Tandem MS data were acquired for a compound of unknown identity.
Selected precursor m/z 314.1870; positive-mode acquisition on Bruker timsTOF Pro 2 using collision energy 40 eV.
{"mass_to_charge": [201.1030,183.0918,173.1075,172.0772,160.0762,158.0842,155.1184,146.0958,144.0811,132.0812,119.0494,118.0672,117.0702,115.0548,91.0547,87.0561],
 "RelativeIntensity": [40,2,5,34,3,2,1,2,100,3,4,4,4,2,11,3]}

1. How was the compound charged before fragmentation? [M+H]+
2. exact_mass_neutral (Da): 313.1790
3. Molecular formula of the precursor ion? C18H24N3O2+
4. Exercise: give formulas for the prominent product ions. 201.1030 C12H13N2O+; 173.1075 C11H13N2+; 172.0772 C11H10NO+; 144.0811 C10H10N+; 91.0547 C7H7+
5. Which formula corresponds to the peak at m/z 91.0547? C7H7+
6. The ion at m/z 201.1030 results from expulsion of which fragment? C6H11NO
7. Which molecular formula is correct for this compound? C18H23N3O2
8. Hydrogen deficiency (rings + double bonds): 9
9. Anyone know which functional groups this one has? amide; tertiary amine; benzene ring
10. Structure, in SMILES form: Cc1ccc(-c2cc(CN(CC(N)=O)C3CCCC3)on2)cc1
11. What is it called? 2-[cyclopentyl({[3-(4-methylphenyl)-1,2-oxazol-5-yl]methyl})amino]acetamide
